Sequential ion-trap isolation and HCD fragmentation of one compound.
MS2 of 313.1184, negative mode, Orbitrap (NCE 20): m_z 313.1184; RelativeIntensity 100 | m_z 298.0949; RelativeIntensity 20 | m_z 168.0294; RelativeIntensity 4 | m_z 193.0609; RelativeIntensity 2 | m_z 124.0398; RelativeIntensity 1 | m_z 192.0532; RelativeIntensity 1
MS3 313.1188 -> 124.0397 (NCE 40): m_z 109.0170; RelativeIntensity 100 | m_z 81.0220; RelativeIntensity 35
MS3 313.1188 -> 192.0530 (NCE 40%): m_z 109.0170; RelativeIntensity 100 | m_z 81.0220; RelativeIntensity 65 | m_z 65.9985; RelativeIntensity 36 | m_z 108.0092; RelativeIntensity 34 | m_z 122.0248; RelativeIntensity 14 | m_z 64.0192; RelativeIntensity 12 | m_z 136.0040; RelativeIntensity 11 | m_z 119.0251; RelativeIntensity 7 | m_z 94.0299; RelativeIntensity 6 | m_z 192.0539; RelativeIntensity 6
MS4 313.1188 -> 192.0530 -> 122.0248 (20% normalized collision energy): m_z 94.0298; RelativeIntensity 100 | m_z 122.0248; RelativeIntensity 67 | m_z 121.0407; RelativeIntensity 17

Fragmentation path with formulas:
C17H17N2O4- -(C11H11NO2)-> C6H6NO2-
C17H17N2O4- -(C8H9O)-> C9H8N2O3- -(C3H4NO)-> C6H4NO2-
Adduct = [M-H]-
Formula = C17H18N2O4
Smiles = COc1c[nH]c(C(=O)N2CCOC(c3ccccc3)C2)cc1=O
